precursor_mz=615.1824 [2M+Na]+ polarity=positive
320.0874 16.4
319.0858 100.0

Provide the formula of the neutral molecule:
C17H13FN2O2
Instrument:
Bruker timsTOF Pro 2
Which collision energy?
20 eV
Collision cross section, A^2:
250.8
